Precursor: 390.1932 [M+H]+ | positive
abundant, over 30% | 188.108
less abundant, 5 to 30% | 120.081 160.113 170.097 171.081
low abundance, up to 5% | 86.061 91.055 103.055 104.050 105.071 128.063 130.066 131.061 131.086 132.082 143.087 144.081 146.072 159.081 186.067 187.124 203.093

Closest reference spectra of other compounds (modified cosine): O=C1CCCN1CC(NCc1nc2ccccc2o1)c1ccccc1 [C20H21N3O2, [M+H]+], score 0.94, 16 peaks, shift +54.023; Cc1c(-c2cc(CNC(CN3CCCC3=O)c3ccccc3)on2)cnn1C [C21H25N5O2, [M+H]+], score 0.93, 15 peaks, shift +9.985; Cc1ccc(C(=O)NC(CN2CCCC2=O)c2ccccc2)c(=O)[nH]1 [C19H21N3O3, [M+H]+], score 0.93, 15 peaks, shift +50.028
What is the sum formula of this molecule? C22H23N5O2
Is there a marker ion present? 91.055 = benzyl/tropylium
Inferred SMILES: O=C(Cn1cnc(-c2ccccc2)n1)NC(CN1CCCC1=O)c1ccccc1
Instrument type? Bruker timsTOF Pro 2
Energy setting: 40 eV
CCS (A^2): 199.3
